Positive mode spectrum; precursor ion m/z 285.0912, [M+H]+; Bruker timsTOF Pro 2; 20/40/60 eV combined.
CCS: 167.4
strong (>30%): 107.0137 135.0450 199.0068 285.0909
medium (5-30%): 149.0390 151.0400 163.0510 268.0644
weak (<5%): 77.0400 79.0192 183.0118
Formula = C12H16N2O4S
Smiles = NC1CCN(S(=O)(=O)c2ccc3c(c2)OCCO3)C1
